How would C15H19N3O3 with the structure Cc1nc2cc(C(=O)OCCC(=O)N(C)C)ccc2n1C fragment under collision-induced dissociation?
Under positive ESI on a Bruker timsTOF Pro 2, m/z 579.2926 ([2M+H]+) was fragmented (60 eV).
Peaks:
abundant, >30%: [173.0718 [C10H9N2O+]]
less abundant, 5-30%: [145.0772 [C9H9N2+], 191.0820 [C10H11N2O2+]]
Collision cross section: 219.1
